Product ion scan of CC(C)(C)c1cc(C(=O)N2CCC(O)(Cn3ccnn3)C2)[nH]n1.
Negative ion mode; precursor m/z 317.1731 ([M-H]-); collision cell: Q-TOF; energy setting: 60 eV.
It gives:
<MZ>65.014 68.026 81.045 82.030 110.025 120.020 123.093 131.038 132.053 133.063 149.105 150.079 150.083 165.103 177.090 200.083</MZ>
<ab>14 68 19 8 32 6 100 11 5 7 6 5 5 6 5 12</ab>
<label>"C3HN2-" "C2H2N3-" "" "C4H4NO-" "C5H4NO2-" "C5H2N3O-" "C7H11N2-" "C6H3N4-" "" "" "" "" "" "C9H13N2O-" "" "C11H10N3O-"</label>
CCS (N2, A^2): 179.1
